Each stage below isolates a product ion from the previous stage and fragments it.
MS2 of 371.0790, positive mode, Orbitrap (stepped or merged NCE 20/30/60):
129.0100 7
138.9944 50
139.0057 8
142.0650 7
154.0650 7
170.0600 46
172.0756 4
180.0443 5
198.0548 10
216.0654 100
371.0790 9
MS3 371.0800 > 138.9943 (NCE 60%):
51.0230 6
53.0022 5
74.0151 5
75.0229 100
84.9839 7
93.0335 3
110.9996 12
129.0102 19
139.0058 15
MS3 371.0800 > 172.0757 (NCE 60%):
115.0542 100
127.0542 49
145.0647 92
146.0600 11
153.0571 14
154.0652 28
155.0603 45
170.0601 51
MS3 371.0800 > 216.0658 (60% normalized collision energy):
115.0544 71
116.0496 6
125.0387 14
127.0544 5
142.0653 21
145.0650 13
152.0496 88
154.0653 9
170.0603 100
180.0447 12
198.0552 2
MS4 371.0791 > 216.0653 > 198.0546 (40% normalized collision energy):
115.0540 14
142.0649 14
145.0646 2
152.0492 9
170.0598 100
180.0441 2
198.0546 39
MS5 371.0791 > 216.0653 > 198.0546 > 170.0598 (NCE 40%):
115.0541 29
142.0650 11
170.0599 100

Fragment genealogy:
C19H16ClN2O4+ -(C12H12N2O3)-> C7H4ClO+
C19H16ClN2O4+ -(C8H6ClNO3)-> C11H10NO+
C19H16ClN2O4+ -(C7H6ClNO)-> C12H10NO3+ -(H2O)-> C12H8NO2+ -(CO)-> C11H8NO+
- Ionized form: [M+H]+
- Deduce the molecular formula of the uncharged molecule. C19H15ClN2O4
- Which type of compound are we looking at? Benzene and substituted derivatives / Benzoic acids and derivatives
- Name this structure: rebamipide
- Identify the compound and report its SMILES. O=C(NC(Cc1cc(=O)[nH]c2ccccc12)C(=O)O)c1ccc(Cl)cc1
